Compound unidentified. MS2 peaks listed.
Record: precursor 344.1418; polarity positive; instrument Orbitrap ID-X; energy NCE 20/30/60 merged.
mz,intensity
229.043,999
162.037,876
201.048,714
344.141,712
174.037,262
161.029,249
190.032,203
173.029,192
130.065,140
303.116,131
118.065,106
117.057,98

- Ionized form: [M+H]+
- Monoisotopic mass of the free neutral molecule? 343.1354
- Molecular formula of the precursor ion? C18H22N3O2S+
- List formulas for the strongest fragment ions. 229.043 C12H9N2OS+; 201.048 C11H9N2S+; 162.037 C9H8NS+
- Give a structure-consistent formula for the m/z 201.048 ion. C11H9N2S+
- The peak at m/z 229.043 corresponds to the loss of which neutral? C6H13NO
- Anyone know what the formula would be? C18H21N3O2S
- Double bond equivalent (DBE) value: 10
- Which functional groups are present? amide, nitrile, thioether, benzene ring, indole, morpholine
- Top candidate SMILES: CC1CN(C(=O)Cn2cc(SCC#N)c3ccccc32)CC(C)O1
